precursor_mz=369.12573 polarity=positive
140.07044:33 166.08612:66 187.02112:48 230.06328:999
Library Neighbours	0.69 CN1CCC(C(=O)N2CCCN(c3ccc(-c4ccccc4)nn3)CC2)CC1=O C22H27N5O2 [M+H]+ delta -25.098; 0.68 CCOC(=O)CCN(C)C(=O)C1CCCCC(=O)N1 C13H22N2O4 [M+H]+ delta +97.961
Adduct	[M+H]+
Candidate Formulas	C20H20N2O3S (-2.7 ppm), C18H14F2N6O (-3.4 ppm), C12H18F6N2O4 (+3.7 ppm); 60 CHNOPSFCl formulas within 5 ppm
Formula	C20H20N2O3S
Precursor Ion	C20H21N2O3S+
Fragments	230.06328 C13H12NOS+, 187.02112 C11H7OS+, 166.08612 C9H12NO2+, 140.07044 C7H10NO2+
Groups	amide; methoxy; benzene ring; pyridine; thiophene
Smiles	O=C(NCCn1c(C)cc(OC)cc1=O)c1ccc(-c2ccsc2)cc1
Instrument	Orbitrap ID-X
Collision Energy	NCE 30%
